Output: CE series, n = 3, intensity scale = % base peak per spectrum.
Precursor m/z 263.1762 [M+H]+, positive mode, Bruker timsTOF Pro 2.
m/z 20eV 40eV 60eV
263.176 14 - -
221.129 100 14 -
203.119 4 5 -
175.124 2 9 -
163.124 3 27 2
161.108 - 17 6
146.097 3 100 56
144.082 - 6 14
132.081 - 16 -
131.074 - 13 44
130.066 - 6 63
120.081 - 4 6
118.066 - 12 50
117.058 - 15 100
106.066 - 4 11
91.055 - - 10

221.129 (C12H17N2O2+) is most intense at low collision energy but is overtaken by 117.058 (C8H7N+) at high collision energy.
- Give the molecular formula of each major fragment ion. 221.129 C12H17N2O2+; 163.124 C10H15N2+; 161.108 C10H13N2+; 146.097 C10H12N+; 144.082 C10H10N+; 132.081 C9H10N+; 131.074 C9H9N+; 130.066 C9H8N+
- Anyone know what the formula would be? C15H22N2O2
- Compound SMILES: n1ccccc1C1CCN(C(=O)COC(C)C)CC1
